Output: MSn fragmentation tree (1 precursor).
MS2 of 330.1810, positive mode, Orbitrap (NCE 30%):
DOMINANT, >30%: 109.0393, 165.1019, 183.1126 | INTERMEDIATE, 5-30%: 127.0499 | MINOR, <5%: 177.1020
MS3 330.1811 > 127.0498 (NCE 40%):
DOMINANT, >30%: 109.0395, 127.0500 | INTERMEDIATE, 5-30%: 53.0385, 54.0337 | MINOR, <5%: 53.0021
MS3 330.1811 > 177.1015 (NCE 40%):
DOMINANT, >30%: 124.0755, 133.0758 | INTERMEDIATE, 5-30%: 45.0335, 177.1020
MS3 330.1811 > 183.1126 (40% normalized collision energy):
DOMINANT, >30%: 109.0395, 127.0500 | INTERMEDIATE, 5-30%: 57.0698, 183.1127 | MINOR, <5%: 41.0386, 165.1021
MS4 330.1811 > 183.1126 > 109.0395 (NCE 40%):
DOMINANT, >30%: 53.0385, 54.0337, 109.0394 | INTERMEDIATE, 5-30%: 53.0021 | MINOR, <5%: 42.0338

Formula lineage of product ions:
C18H24N3O3+ -(C8H11NO2)-> C10H13N2O+
How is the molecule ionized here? [M+H]+. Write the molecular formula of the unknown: C18H23N3O3. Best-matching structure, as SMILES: CCC(C)n1nc(C(=O)N2CCOc3ccc(OC)cc32)cc1C. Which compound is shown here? 4-[1-(butan-2-yl)-5-methyl-1H-pyrazole-3-carbonyl]-6-methoxy-3,4-dihydro-2H-1,4-benzoxazine.
